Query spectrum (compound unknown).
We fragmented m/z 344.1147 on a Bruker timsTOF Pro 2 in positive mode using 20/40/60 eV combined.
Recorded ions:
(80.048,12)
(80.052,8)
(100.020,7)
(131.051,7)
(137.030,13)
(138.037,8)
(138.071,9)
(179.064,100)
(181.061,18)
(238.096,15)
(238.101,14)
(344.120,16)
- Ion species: [M+Na]+
- Monoisotopic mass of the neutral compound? 321.1259
- Fragmentation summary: 238.101 C11H16N3OS+; 179.064 C9H11N2S+; 138.037 C7H8NS+; 80.048 C5H6N+
- What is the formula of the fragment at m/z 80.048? C5H6N+
- Interpret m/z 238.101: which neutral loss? C3H3N2NaO
- Formula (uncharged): C14H19N5O2S
- Number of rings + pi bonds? 8
- Structure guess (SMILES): CC(=O)NC1(c2nc(C)cs2)CCN(Cc2noc(C)n2)C1
- Putative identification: N-{1-[(5-methyl-1,2,4-oxadiazol-3-yl)methyl]-3-(4-methyl-1,3-thiazol-2-yl)pyrrolidin-3-yl}acetamide
